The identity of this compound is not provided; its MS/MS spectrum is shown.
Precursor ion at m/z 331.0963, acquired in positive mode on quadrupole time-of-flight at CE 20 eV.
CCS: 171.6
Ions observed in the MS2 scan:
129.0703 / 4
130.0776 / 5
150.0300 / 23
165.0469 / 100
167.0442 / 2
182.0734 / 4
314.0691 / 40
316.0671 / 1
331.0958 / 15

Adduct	[M+H]+
Formula	C16H15ClN4O2
Smiles	NC(=O)c1nccnc1C(=O)NCC1(c2ccccc2Cl)CC1
Name	N2-{[1-(2-chlorophenyl)cyclopropyl]methyl}pyrazine-2,3-dicarboxamide
